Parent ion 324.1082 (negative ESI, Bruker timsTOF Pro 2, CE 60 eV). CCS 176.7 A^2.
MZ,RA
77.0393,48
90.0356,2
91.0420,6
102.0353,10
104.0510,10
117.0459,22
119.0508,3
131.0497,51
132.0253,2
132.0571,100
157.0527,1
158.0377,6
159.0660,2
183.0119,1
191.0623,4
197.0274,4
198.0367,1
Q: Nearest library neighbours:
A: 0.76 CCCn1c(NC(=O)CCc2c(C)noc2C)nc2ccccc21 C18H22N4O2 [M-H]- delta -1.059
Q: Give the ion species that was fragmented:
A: [M-H]-
Q: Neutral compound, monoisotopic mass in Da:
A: 325.1150
Q: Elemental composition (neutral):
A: C14H14F3N5O
Q: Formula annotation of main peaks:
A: 77.0393 C6H5-
Q: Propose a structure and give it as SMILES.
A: O=C(NCC1CC1C(F)(F)F)Nc1cnn(-c2ccccc2)n1
